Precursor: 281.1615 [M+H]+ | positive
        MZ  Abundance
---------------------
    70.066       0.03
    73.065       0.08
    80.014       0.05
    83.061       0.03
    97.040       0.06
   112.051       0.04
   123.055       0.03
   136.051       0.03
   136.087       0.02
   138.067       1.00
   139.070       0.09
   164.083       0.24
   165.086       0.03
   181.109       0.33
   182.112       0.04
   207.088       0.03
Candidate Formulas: C13H20N4O3 (+2.4 ppm), C11H25N2O4P (-3.5 ppm), C13H23ClF2N2 (+8.7 ppm); 12 CHNOPSFCl formulas within 10 ppm
Formula: C13H20N4O3
Precursor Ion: C13H21N4O3+
Name: 6-{4-[(2S)-2-hydroxy-3-methylbutanoyl]piperazin-1-yl}-2,3-dihydropyridazin-3-one
Smiles: n1[nH]c(=O)ccc1N1CCN(C(=O)C(O)C(C)C)CC1
Instrument: Bruker timsTOF Pro 2
Collision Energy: 40 eV
Ccs: 163.8
